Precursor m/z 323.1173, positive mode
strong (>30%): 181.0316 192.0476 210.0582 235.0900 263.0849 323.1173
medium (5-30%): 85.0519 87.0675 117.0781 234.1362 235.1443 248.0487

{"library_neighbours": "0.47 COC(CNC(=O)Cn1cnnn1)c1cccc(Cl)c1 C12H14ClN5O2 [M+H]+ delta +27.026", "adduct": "[M+H]+", "neutral_mass": "322.1100", "candidate_formulas": "C14H18N4O3S (+0.2 ppm), C14H15F5N2O (-1.3 ppm), C7H21ClFN6O3P (+4.6 ppm), C16H19ClN2O3 (+5.0 ppm); 30 CHNOPSFCl formulas within 5 ppm", "formula": "C14H18N4O3S", "precursor_ion": "C14H19N4O3S+", "smiles": "COCCNC(=O)Cn1nnc2sc3c(c2c1=O)CCCC3", "name": "N-(2-methoxyethyl)-2-(4-oxo-5,6,7,8-tetrahydro[1]benzothieno[2,3-d][1,2,3]triazin-3(4H)-yl)acetamide", "instrument": "Orbitrap ID-X", "collision_energy": "NCE 15"}
